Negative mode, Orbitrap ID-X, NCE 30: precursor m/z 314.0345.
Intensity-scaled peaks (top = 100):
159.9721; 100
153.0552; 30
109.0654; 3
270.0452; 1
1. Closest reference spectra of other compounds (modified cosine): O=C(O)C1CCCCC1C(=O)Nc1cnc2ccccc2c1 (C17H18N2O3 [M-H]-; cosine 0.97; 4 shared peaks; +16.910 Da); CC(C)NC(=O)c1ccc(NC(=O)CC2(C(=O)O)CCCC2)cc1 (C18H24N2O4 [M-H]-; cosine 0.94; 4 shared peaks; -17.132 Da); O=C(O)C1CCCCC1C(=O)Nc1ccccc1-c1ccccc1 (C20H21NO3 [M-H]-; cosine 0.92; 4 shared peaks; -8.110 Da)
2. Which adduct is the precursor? [M-H]-
3. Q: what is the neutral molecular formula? C14H15Cl2NO3
4. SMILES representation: O=C(O)C1CCCCC1C(=O)Nc1cc(Cl)cc(Cl)c1
5. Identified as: (1R,2S)-VU0155041
